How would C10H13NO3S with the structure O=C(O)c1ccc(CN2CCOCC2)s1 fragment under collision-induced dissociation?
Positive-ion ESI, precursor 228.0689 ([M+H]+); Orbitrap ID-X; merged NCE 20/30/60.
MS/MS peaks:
**+++ [over 30%]** 113.0052	141.0001
**++ [5 to 30%]** 53.0383	85.0103	97.0103	228.0689
**+ [up to 5%]** 44.9792
